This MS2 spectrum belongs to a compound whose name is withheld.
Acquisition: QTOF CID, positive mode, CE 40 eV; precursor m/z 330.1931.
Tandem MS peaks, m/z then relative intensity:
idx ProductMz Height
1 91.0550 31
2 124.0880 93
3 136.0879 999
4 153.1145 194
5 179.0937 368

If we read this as [M+H]+, the neutral should be 330.1931 - 1.0073 = 329.1858 Da.
Exam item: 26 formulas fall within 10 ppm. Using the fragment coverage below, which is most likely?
C14H24FN5O3 -1.5 ppm, 100%
C17H23N5O2 +2.0 ppm, 100%
C12H24ClN9 +4.6 ppm, 100%
C16H27NO6 +6.0 ppm, 100%
C15H22F3N5 +9.4 ppm, 100%
Explained-intensity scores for C17H23N5O2 and C12H24ClN9 are indistinguishable; the molecular formula is C17H23N5O2 (+2.0 ppm, RDBE 9).
Assign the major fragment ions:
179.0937 C8H11N4O+, loss of C9H13NO
153.1145 C7H13N4+, loss of C10H11NO2
136.0879 C7H10N3+, loss of C10H14N2O2
124.0880 C6H10N3+, loss of C11H14N2O2
91.0550 C7H7+, loss of C10H17N5O2; benzyl/tropylium
Cleavage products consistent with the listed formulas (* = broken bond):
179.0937 *C(=O)NCc1nnc2n1CCCC2
153.1145 *NCc1nnc2n1CCCC2
136.0879 *Cc1nnc2n1CCCC2
124.0880 *c1nnc2n1CCCC2
These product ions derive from O=C(NCc1nnc2n1CCCC2)NC(CO)Cc1ccccc1, molecular formula C17H23N5O2.
Positional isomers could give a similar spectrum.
